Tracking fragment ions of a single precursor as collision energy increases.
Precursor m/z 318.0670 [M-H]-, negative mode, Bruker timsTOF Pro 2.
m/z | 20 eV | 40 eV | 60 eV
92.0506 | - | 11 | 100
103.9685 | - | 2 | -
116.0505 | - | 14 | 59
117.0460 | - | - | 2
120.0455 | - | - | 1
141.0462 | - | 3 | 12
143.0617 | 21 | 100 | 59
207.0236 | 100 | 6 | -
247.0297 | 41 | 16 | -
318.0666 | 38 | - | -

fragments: 207.0236 C9H7N2O2S-, 143.0617 C9H7N2-, 141.0462 C9H5N2-
formula: C13H13N5O3S
name: N-(5-ethyl-1,2,4-oxadiazol-3-yl)-1-phenyl-1H-pyrazole-4-sulfonamide
smiles: CCc1nc(NS(=O)(=O)c2cnn(-c3ccccc3)c2)no1
